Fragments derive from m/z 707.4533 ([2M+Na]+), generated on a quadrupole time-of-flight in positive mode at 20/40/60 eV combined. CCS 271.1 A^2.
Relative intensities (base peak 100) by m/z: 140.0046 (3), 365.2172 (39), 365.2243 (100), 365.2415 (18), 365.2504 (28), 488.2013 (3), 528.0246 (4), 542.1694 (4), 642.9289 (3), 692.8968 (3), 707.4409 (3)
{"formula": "C21H30N2O2"}
